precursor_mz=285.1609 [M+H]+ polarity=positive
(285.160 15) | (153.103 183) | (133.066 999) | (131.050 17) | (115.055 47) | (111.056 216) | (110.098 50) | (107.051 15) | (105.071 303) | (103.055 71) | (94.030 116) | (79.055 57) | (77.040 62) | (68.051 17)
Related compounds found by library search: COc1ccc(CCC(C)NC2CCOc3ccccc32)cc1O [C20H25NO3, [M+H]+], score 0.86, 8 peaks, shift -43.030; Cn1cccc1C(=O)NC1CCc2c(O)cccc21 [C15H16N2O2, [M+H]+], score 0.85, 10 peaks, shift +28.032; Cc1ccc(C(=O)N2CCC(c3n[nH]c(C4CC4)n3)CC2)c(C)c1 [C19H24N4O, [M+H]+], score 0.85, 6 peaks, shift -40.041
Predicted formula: C17H20N2O2
Which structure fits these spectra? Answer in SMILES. CC(C)n1cccc1C(=O)NC1CCc2c(O)cccc21
Instrument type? Bruker timsTOF Pro 2
CE: 20/40/60 eV combined
CCS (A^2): 169.2
